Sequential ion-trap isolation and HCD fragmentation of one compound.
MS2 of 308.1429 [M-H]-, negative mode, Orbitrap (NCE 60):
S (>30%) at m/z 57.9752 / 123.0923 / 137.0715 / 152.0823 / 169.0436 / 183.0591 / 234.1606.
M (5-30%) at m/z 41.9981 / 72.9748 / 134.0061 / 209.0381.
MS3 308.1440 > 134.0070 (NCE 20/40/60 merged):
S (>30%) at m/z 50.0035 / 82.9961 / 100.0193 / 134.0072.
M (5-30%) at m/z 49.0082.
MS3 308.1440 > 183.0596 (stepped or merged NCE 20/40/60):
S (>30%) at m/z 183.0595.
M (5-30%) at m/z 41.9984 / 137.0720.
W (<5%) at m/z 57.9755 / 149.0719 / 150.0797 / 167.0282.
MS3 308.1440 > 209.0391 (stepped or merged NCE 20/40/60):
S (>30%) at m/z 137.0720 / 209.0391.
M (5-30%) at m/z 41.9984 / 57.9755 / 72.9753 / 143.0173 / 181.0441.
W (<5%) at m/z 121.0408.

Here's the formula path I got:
C15H22N3O2S- -(C7H11NO)-> C8H11N2OS-
C15H22N3O2S- -(C6H13N)-> C9H9N2O2S-
Question: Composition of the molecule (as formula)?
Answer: C15H23N3O2S
Question: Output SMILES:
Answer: CCc1c(C)[nH]c(SCC(=O)NC2CCCCC2)nc1=O
